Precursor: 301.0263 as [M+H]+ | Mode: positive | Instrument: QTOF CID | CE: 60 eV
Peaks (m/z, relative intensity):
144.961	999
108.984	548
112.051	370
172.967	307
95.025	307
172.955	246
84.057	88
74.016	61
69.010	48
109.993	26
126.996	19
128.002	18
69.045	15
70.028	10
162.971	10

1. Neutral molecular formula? C11H10Cl2N4O2
2. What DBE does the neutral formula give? 8
3. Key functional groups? amide; aniline nitrogen; benzene ring; aryl chloride
4. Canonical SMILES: Nc1nnc(CCNC(=O)c2cc(Cl)ccc2Cl)o1
5. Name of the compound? N-[2-(5-amino-1,3,4-oxadiazol-2-yl)ethyl]-2,5-dichlorobenzamide
